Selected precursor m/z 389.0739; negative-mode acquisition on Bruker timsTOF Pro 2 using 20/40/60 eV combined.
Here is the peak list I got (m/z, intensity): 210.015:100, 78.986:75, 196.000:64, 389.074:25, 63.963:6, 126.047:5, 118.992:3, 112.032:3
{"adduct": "[M-H]-", "formula": "C14H16F2N4O5S", "rdbe": "8", "groups": "amide; sulfone; methoxy; benzene ring", "smiles": "FC(F)c1nn(CC(=O)Nc2ccc(OC)c(OC)c2)nc1S(C)(=O)=O"}
